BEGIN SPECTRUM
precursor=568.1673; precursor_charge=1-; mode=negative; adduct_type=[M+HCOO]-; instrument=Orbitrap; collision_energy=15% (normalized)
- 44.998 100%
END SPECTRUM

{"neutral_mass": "523.1701", "candidate_formulas": "C28H27ClF5NO (-2.0 ppm), C20H27FN9O3PS (+2.2 ppm), C26H29ClF3N3OS (+3.6 ppm), C20H31ClFN5O6S (+4.5 ppm), C26H26F5N3OS (-4.9 ppm); 217 CHNOPSFCl formulas within 5 ppm", "formula": "C28H27ClF5NO", "rdbe": "13", "smiles": "OC1(c2ccc(Cl)c(C(F)(F)F)c2)CCN(CCCC(c2ccc(F)cc2)c2ccc(F)cc2)CC1", "name": "Penfluridol"}
